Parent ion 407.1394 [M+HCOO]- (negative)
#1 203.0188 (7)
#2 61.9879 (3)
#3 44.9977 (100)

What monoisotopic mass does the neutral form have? 362.1413. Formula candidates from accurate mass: C17H22N4O3S (-0.2 ppm), C16H24ClFN2O4 (+0.9 ppm), C19H23ClF4 (-3.4 ppm), C19H23ClN2O3 (+4.1 ppm); 47 CHNOPSFCl formulas within 5 ppm. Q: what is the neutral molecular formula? C17H22N4O3S. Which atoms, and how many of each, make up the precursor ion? C18H23N4O5S-. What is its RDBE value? 9. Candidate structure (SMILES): CC(=O)N1CCC(CNC(=O)NCc2csc(-c3ccco3)n2)CC1. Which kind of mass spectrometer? Orbitrap ID-X. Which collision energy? NCE 60%.
